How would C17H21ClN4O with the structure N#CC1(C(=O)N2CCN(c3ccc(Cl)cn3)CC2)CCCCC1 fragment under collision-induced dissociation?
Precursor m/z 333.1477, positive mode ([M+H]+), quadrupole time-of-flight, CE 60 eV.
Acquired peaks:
79.055	381	C6H7+
81.070	999	C6H9+
91.055	109	C7H7+
98.061	119	C5H8NO+
111.995	440	C5H3ClN+
114.011	91	C5H5ClN+
119.061	146	C7H7N2+
129.022	553	C5H6ClN2+
141.022	217	C6H6ClN2+
153.022	215	C7H6ClN2+
155.038	717	C7H8ClN2+
167.038	99	C8H8ClN2+
